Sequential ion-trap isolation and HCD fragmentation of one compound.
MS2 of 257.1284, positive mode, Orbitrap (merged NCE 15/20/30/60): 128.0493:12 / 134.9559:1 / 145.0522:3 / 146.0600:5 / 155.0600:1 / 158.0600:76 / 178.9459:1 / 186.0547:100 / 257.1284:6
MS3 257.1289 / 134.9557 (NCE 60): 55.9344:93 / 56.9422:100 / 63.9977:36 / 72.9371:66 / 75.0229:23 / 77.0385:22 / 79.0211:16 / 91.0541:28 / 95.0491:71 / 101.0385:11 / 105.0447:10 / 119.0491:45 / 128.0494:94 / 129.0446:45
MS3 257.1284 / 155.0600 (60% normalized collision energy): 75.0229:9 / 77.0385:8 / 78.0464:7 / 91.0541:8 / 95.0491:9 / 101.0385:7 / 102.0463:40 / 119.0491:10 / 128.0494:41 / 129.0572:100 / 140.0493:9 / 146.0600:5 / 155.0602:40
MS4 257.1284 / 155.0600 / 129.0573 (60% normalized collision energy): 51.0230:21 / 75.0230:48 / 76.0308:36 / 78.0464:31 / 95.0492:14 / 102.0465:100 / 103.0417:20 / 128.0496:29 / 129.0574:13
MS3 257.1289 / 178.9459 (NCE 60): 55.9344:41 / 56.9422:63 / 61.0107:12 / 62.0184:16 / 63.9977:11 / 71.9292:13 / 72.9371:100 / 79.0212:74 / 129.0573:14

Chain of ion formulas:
C15H17N2O2+, minus C5H10O2 gives C10H7N2+, minus CN gives C9H7N+
Adduct: [M+H]+
Formula: C15H16N2O2
Smiles: CC1CN(C(=O)COc2cccc3cccnc23)C1
